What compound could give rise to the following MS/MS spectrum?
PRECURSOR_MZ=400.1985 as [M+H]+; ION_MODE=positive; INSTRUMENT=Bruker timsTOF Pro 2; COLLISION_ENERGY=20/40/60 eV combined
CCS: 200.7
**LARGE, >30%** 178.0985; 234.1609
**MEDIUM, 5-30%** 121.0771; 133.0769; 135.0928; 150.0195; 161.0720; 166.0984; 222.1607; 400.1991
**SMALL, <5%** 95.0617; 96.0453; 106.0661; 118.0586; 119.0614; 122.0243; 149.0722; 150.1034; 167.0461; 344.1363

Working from [M+H]+: M = 400.1985 - 1.0073 = 399.1912 Da.
10 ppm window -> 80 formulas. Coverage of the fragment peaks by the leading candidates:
C20H25N5O4 +1.4 ppm, 99%
C17H26FN5O5 -1.4 ppm, 97%
C18H30N3O5P -2.7 ppm, 97%
C15H26ClN9O2 +3.6 ppm, 99%
C14H26N9O3P +4.0 ppm, 99%
Tie-break: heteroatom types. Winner C20H25N5O4 (+1.4 ppm, RDBE 11); runner-up C15H26ClN9O2 needs more element kinds.
Fragment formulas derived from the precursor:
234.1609 C13H20N3O+, loss of C7H6N2O3
222.1607 C12H20N3O+, loss of C8H6N2O3
178.0985 C9H12N3O+, loss of C11H14N2O3
166.0984 C8H12N3O+, loss of C12H14N2O3
161.0720 C9H9N2O+, loss of C11H17N3O3
133.0769 C8H9N2+, loss of C12H17N3O4
121.0771 C7H9N2+, loss of C13H17N3O4
Substructure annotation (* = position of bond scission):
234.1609 *CC1CC(=O)N(C(C)(C)C)C1c1cnn(C)c1
222.1607 *C1CC(=O)N(C(C)(C)C)C1c1cnn(C)c1
178.0985 *CC1CC(=O)N(*)C1c1cnn(C)c1
166.0984 *C1CC(=O)N(*)C1c1cnn(C)c1
Hence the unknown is Cn1cc(C2C(CNC(=O)c3cncc(C(=O)O)c3)CC(=O)N2C(C)(C)C)cn1, corresponding to C20H25N5O4.
